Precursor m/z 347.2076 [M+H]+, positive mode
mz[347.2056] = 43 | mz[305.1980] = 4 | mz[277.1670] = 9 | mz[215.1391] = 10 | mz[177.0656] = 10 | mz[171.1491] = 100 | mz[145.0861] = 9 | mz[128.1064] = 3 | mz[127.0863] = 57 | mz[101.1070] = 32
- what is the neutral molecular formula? C18H26N4O3
- Give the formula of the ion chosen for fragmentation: C18H27N4O3+
- Which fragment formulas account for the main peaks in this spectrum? 305.1980 C16H25N4O2+; 177.0656 C9H9N2O2+; 171.1491 C9H19N2O+; 127.0863 C6H11N2O+; 101.1070 C5H13N2+
- Please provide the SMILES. C1CN(C(=O)Nc2cccc(NC(C)=O)c2)CCN(C(=O)C(C)C)C1
- MS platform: Orbitrap ID-X
- Collision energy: 20% (normalized)
